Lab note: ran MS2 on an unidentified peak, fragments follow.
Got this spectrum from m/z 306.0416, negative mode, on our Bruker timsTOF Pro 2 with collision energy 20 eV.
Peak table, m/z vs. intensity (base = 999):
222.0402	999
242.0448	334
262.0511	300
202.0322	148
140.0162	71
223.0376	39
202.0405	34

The [M-H]- assignment implies a neutral mass of 306.0416 + 1.0073 = 307.0489 Da.
formula_candidates=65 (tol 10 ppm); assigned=C12H12F3NO3S; error=-0.4 ppm; rdbe=6
Subformula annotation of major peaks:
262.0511 C11H11F3NOS-, loss of carbon dioxide (CO2)
242.0448 C11H10F2NOS-, loss of CHFO2
The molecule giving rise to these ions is Cc1cscc1C(=O)N1CCC(C(=O)O)(C(F)(F)F)C1 (C12H12F3NO3S).
Alternative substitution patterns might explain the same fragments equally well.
